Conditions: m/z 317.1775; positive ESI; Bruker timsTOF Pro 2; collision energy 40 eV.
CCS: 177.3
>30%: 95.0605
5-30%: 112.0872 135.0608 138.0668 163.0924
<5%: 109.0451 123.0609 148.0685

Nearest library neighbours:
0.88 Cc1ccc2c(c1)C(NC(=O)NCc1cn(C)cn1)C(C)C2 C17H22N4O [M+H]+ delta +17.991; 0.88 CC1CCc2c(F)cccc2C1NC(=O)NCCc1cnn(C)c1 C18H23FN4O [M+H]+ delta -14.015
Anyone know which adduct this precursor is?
[M+H]+
Monoisotopic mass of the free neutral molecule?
316.1699
Formulas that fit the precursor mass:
C17H21FN4O (+0.9 ppm), C15H26FN2O2P (-4.3 ppm), C12H24N6O2S (+6.6 ppm), C19H24O4 (+8.7 ppm); 26 CHNOPSFCl formulas within 10 ppm
Proposed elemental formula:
C17H21FN4O
Can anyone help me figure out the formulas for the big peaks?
163.0924 C11H12F+, 138.0668 C6H8N3O+, 95.0605 C5H7N2+
Enter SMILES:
CC1CCc2c(F)cccc2C1NC(=O)NCc1nccn1C
Proposed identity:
1-(5-fluoro-2-methyl-1,2,3,4-tetrahydronaphthalen-1-yl)-3-[(1-methyl-1H-imidazol-2-yl)methyl]urea
